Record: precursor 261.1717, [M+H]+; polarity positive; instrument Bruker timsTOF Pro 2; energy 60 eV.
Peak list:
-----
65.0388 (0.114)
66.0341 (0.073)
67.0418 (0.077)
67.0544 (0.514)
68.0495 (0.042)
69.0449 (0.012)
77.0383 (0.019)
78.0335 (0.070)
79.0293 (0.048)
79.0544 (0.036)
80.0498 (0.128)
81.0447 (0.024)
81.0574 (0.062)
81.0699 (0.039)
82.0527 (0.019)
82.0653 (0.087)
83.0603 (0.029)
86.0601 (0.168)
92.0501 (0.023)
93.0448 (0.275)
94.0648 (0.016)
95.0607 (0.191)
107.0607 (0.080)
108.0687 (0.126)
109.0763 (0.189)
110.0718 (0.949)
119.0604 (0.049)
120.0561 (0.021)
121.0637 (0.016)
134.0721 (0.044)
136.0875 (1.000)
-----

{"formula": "C14H20N4O", "smiles": "Cc1ccc(NCCNC(=O)CC2C=CCC2)nn1"}
